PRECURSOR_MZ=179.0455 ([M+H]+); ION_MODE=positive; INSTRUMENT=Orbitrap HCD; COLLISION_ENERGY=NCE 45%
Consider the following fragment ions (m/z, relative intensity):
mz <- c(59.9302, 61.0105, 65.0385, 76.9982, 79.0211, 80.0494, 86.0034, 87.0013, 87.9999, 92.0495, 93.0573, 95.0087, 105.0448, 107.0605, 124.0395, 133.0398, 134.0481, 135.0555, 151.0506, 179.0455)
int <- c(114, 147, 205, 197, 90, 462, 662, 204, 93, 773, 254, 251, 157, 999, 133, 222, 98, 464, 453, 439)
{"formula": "C8H6N2O3", "smiles": "O=C(O)c1ccc2[nH]c(=O)[nH]c2c1"}
